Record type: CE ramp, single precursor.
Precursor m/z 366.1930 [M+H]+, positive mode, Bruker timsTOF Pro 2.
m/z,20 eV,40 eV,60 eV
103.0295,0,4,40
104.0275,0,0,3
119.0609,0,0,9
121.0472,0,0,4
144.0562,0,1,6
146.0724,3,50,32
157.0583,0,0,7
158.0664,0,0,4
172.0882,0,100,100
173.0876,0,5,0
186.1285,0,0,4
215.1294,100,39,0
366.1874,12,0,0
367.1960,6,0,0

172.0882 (C10H10N3+) becomes the base peak at high energy, while 215.1294 (C12H15N4+) holds that role at low energy.
Q: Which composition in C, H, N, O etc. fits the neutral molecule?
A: C20H23N5O2
Q: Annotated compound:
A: 2-[4-(4-cyanopyridin-2-yl)piperazin-1-yl]-N-(2-methoxyphenyl)propanamide
Q: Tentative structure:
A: c1(C#N)ccnc(N2CCN(C(C)C(=O)Nc3ccccc3OC)CC2)c1
